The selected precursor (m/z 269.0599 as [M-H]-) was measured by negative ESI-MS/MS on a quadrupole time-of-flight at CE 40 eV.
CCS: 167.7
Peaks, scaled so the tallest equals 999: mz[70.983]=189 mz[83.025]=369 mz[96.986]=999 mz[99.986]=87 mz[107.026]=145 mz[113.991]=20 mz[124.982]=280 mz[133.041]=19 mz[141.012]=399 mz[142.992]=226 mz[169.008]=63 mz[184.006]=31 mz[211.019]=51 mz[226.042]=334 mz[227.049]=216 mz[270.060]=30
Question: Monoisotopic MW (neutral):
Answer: 270.0674
Question: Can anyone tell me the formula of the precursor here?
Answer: C11H13N2O4S-
Question: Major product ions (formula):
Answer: 227.049 C9H11N2O3S-, 226.042 C9H10N2O3S-, 169.008 C6H5N2O2S-, 142.992 C4H3N2O2S-, 141.012 C5H5N2OS-, 124.982 C4HN2OS-, 99.986 C3H2NOS-, 96.986 C3HN2S-
Question: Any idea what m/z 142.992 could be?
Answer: C4H3N2O2S-
Question: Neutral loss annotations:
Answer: C2H2O (ketene) to 227.049
Question: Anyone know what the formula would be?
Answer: C11H14N2O4S
Question: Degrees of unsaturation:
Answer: 6
Question: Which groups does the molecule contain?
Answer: ester; amide; methoxy; thiazole
Question: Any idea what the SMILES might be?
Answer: COC1CC(OC(=O)c2csc(NC(C)=O)n2)C1
